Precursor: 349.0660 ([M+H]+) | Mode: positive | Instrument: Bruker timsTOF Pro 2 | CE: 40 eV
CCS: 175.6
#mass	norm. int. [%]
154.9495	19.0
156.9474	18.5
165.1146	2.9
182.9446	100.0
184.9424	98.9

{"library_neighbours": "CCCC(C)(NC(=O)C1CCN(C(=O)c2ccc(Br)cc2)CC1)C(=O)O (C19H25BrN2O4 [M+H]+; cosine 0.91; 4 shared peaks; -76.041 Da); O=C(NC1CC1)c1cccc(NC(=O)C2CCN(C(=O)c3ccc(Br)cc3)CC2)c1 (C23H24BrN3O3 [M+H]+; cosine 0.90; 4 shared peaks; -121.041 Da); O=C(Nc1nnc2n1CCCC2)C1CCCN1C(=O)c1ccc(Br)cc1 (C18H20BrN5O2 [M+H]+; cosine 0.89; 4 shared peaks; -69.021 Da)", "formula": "C15H17BrN4O", "groups": "amide, benzene ring, piperidine, aryl bromide", "smiles": "Cc1nc(C2CCN(C(=O)c3ccc(Br)cc3)CC2)n[nH]1"}
